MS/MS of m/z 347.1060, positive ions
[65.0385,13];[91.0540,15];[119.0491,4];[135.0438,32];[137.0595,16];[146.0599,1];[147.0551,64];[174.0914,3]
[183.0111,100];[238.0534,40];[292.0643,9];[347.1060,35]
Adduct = [M+H]+
Formula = C17H18N2O4S
Diagnostic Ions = 91.0540 = benzyl/tropylium
Smiles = Cc1cc(OC2CN(S(=O)(=O)c3ccc4c(c3)CCO4)C2)ccn1
Name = 4-{[1-(2,3-dihydro-1-benzofuran-5-sulfonyl)azetidin-3-yl]oxy}-2-methylpyridine
Instrument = Orbitrap ID-X, MSn scans merged into one pseudo-MS2
Collision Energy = NCE 20/30/40/60 merged
